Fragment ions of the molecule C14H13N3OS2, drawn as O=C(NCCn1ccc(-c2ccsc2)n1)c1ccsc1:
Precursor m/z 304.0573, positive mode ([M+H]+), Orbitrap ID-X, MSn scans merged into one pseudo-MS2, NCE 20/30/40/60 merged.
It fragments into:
mz:154.0320 ab:999 C7H8NOS+
mz:110.9898 ab:945 C5H3OS+
mz:82.9949 ab:98 C4H3S+
mz:304.0572 ab:93 C14H14N3OS2+
mz:73.0105 ab:29
